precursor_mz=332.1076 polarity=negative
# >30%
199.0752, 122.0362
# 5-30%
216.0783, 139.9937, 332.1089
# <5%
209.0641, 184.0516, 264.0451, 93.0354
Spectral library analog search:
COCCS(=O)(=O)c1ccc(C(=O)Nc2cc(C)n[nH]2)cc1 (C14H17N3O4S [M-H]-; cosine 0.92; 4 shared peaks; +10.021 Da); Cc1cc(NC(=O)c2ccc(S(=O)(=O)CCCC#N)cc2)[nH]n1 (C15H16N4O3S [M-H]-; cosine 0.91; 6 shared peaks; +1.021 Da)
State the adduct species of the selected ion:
[M-H]-
Neutral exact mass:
333.1147
What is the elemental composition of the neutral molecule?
C16H19N3O3S
Assign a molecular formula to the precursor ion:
C16H18N3O3S-
Determine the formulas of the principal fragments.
209.0641 C11H13O2S-, 122.0362 C5H4N3O-
Structure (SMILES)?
c1cc(S(=O)(=O)C2CCCC2)ccc1C(=O)Nc1cc(C)n[nH]1
Compound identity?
4-(cyclopentanesulfonyl)-N-(3-methyl-1H-pyrazol-5-yl)benzamide
Instrument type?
Bruker timsTOF Pro 2
Collision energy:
40 eV
CCS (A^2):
184.6
